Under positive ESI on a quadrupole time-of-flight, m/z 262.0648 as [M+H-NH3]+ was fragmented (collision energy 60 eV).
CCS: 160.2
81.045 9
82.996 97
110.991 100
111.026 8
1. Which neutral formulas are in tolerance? C12H14N4O2S (+1.2 ppm), C9H15FN4O3S (-2.9 ppm), C9H18ClF3N2S (+3.4 ppm), C11H18O6S (+6.0 ppm); 37 CHNOPSFCl formulas within 10 ppm
2. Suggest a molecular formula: C12H14N4O2S
3. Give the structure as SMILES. CC(Cn1cccn1)(NC(=O)c1ccsc1)C(N)=O
4. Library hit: 2-methyl-3-(1H-pyrazol-1-yl)-2-[(thiophen-3-yl)formamido]propanamide
